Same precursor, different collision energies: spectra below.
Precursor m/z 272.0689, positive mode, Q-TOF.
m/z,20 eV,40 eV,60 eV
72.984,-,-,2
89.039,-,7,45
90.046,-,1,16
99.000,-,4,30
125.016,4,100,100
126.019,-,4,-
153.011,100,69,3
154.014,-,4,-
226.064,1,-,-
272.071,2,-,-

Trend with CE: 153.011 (C8H6ClO+) dominant early, 125.016 (C7H6Cl+) dominant late.
1. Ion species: [M+H]+
2. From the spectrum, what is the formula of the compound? C12H14ClNO4
3. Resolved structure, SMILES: Cc1c(Cl)cccc1C(=O)NCC(C)(O)C(=O)O
